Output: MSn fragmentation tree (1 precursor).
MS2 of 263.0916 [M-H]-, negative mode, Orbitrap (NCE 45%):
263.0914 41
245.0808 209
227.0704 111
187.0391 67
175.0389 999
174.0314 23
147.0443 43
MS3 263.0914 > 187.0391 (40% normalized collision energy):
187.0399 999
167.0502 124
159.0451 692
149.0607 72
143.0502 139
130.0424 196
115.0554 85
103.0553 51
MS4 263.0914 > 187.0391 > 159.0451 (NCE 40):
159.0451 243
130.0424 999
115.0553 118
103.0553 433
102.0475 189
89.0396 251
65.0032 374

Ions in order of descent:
C14H15O5- -(C3H8O2)-> C11H7O3- -(CO)-> C10H7O2-
Provide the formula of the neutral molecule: C14H16O5. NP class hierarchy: Shikimates and Phenylpropanoids; Coumarins. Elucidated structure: CC(C)(O)C(O)Cc1cc2ccc(=O)oc2cc1O. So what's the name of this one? (+)-Peusedanol. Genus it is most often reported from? Peucedanum.
